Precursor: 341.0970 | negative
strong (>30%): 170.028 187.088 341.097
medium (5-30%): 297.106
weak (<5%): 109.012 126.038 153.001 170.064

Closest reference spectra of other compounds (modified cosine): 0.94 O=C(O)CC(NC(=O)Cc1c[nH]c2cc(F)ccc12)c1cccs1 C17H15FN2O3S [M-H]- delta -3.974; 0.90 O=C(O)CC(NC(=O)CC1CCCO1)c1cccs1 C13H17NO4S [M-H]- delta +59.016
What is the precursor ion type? [M-H]-
Which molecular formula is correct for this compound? C18H18N2O3S
Which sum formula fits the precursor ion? C18H17N2O3S-
Annotated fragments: 297.106 C17H17N2OS-; 187.088 C11H11N2O-; 170.028 C7H8NO2S-; 153.001 C7H5O2S-; 126.038 C6H8NS-
Q: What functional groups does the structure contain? carboxylic acid; amide; benzene ring; indole; thiophene
Write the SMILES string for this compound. Cc1cccc2c(CC(=O)NC(CC(=O)O)c3cccs3)c[nH]c12
MS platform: Bruker timsTOF Pro 2
Collision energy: 20 eV
Collision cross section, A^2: 183.4
